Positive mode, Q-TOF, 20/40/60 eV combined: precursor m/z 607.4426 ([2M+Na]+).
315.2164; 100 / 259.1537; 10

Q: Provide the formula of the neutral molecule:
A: C16H28N4O
Q: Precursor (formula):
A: C32H56N8NaO2+
Q: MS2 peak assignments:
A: 315.2164 C16H28N4NaO+; 259.1537 C12H20N4NaO+
Q: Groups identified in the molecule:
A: amide
Q: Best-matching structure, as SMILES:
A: C1CCCCC(C)(CNC(=O)c2cn(C(C)(C)C)nn2)C1
Q: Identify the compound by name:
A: 1-tert-butyl-N-[(1-methylcycloheptyl)methyl]-1H-1,2,3-triazole-4-carboxamide
